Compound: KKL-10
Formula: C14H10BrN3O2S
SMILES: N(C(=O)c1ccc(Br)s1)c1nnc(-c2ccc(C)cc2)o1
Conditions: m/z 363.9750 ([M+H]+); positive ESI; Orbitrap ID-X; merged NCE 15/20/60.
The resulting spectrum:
[81.9868,7.6[C4H2S+] 91.0540,12.8[C7H7+] 95.0489,9.4 99.9975,10.7 116.9329,9.2 119.0488,19.8 188.9006,100.0[C5H2BrOS+] 320.9702,29.5]
